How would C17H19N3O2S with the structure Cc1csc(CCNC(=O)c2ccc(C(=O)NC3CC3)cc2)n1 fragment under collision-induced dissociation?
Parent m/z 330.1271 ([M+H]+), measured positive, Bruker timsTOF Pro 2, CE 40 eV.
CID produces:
strong (>30%): 126.038 [C6H8NS+]
medium (5-30%): 188.071 [C11H10NO2+] 160.077 [C10H10NO+] 104.026 73.011
weak (<5%): 160.040 [C9H6NO2+] 148.039 [C8H6NO2+] 145.053 [C9H7NO+] 132.021 115.055
CCS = 187.9
